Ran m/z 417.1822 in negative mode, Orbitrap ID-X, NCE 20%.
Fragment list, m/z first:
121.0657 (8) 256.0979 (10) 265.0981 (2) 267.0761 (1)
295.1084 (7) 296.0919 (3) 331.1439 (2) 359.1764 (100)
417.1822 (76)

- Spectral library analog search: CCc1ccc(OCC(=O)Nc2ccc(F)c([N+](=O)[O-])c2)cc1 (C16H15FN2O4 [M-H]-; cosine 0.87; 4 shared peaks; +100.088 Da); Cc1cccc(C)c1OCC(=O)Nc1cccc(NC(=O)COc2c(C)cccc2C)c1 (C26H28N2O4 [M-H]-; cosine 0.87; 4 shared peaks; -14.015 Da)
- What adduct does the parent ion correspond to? [M-H]-
- Best-fit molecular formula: C25H26N2O4
- Which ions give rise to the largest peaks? 359.1764 C23H23N2O2-, 296.0919 C17H14NO4-, 295.1084 C17H15N2O3-, 121.0657 C8H9O-
- Notes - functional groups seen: amide; benzene ring
- Structure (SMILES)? c1cc(C)c(OCC(=O)Nc2cccc(C(=O)Nc3ccccc3OCC)c2)c(C)c1
- Which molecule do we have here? 3-{[(2,6-dimethylphenoxy)acetyl]amino}-N-(2-ethoxyphenyl)benzamide
